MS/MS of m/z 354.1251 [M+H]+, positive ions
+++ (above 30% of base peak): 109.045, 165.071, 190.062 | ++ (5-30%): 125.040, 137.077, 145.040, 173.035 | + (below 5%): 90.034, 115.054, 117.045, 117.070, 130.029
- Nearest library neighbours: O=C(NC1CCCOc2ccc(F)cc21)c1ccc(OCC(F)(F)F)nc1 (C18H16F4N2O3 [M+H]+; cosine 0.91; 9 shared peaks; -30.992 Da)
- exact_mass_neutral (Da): 353.1176
- Molecular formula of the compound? C19H16FN3O3
- Which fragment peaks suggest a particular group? 109.045 = fluorobenzyl
- How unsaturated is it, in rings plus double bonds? 13
- Please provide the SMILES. O=C(NC1CCCOc2ccc(F)cc21)c1n[nH]c(=O)c2ccccc12
- What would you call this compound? N-(7-fluoro-2,3,4,5-tetrahydro-1-benzoxepin-5-yl)-4-oxo-3,4-dihydrophthalazine-1-carboxamide
- Instrument: Bruker timsTOF Pro 2
- CE: stepped 20/40/60 eV
- Collision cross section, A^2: 181.2
